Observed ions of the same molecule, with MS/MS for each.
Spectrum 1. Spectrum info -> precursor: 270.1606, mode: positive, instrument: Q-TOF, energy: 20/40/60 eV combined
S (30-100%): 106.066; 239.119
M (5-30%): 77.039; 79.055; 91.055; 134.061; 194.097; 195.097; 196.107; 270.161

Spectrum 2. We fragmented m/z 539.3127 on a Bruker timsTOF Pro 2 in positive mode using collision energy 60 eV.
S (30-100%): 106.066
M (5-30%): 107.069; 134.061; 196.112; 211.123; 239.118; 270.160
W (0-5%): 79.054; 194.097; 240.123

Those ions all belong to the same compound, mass 269.1533 from 270.1606 as [M+H]+; 269.1527 from 539.3127 as [2M+H]+.
Formula	C16H19N3O
Fragments	from the [2M+H]+ precursor, 270.160 C16H20N3O+, 239.118 C15H15N2O+, 211.123 C14H15N2+, 134.061 C8H8NO+, 106.066 C7H8N+
Smiles	c1c(CNC)cccc1NC(=O)Cc1ccc(C)nc1
